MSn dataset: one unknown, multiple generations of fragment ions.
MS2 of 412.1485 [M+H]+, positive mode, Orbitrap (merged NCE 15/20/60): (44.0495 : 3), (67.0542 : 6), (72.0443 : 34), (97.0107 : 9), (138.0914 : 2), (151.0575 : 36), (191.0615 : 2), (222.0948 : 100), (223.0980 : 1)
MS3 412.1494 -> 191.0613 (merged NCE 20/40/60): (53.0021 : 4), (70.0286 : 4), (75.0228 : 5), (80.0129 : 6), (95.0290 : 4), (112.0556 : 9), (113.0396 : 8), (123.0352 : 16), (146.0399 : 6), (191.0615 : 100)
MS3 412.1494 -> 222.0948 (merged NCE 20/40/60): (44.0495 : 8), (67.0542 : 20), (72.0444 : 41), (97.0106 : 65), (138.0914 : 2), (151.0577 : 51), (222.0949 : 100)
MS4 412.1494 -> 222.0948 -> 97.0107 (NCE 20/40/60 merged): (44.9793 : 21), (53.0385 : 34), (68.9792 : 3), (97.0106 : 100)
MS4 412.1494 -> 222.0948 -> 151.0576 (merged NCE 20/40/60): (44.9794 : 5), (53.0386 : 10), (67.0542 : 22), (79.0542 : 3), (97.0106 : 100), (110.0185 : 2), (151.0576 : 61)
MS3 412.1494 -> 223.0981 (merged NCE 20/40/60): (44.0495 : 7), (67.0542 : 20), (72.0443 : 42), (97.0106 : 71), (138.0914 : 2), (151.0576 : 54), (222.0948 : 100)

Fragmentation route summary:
C22H23FN3O2S+ -(C12H15NOS)-> C10H8FN2O+
C22H23FN3O2S+ -(C10H7FN2O)-> C12H16NOS+ -(C7H11NO)-> C5H5S+
C22H23FN3O2S+ -(C10H7FN2O)-> C12H16NOS+ -(C3H5NO)-> C9H11S+
Question: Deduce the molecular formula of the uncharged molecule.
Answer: C22H22FN3O2S
Question: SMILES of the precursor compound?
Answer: O=C(NCCOc1ccc(-c2ccc(F)cc2)nn1)C1(c2cccs2)CCCC1
